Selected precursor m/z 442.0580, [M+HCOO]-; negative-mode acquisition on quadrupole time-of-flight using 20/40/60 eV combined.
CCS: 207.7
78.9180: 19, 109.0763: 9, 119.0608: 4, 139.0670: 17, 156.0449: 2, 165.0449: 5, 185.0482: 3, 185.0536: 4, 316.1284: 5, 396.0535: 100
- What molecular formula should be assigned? C17H18BrF2N3O
- Diagnostic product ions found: 78.9180 = bromide
- What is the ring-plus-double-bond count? 9
- Report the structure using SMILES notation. Cc1nn(C(F)F)c(C)c1CC(=O)NC1CC1c1ccccc1Br
